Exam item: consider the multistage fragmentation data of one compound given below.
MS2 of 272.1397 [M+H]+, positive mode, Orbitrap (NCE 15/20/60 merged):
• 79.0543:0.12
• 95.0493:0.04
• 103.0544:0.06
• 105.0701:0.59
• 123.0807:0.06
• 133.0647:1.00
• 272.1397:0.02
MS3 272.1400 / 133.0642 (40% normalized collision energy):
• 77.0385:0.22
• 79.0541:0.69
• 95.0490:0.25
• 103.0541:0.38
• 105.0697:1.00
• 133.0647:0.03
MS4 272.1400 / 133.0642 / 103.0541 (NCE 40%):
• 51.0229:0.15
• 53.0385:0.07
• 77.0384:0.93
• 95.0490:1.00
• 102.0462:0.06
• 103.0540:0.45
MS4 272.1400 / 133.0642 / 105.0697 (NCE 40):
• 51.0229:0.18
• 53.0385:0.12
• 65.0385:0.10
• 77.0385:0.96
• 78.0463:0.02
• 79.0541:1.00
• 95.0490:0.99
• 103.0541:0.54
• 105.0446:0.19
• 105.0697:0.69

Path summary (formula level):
C15H18N3O2+, minus C6H9N3O gives C9H9O+, minus CH2O gives C8H7+
C15H18N3O2+, minus C6H9N3O gives C9H9O+, minus CO gives C8H9+
{"formula": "C15H17N3O2", "smiles": "Cc1cccc(C(=O)NCc2noc(C3CC3)n2)c1C"}
